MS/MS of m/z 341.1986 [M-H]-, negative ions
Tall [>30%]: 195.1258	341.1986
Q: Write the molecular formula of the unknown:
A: C19H26N4O2
Q: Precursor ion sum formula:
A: C19H25N4O2-
Q: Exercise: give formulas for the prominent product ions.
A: 195.1258 C9H15N4O-
Q: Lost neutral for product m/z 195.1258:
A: C10H10O
Q: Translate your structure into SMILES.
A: C1(c2nc(COC)n[nH]2)CCCCN1C(=O)Cc1c(C)cccc1C
Q: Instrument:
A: Bruker timsTOF Pro 2
Q: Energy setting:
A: 20 eV
Q: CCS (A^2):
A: 187.1
